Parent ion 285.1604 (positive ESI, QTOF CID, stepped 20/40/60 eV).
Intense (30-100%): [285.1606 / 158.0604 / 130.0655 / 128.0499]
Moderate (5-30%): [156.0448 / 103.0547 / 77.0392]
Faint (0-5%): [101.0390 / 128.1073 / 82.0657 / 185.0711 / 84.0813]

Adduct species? [M+H]+. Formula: C17H20N2O2. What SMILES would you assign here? CCOCC1CCN(C(=O)c2cnc3ccccc3c2)C1.
